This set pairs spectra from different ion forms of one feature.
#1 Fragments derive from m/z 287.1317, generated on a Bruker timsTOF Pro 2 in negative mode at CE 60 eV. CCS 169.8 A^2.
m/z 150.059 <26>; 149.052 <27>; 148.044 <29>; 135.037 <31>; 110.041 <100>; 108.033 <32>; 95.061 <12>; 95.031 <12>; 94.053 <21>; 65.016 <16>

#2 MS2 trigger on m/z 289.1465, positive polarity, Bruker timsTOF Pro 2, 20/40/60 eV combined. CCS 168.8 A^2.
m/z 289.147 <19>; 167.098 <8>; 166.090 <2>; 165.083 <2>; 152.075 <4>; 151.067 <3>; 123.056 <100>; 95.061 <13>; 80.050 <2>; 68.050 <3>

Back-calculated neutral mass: 288.1390 from 287.1317 as [M-H]-, 288.1392 from 289.1465 as [M+H]+.
1. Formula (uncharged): C15H17FN4O
2. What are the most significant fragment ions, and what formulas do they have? from the [M+H]+ precursor, 167.098 C9H12FN2+, 152.075 C8H9FN2+, 123.056 C6H7N2O+, 95.061 C5H7N2+
3. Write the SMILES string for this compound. CCc1nc(C(=O)N2CCN(C)c3cc(F)ccc32)c[nH]1
